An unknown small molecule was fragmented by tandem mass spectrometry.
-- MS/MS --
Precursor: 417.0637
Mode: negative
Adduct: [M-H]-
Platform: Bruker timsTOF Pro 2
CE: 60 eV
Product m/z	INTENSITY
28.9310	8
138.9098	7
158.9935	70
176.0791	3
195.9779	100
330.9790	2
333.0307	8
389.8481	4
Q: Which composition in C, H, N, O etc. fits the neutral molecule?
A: C18H15ClF4N2O3
Q: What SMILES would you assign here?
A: O=C(Cn1cc(C(F)(F)F)cc(Cl)c1=O)NC1CCCOc2ccc(F)cc21
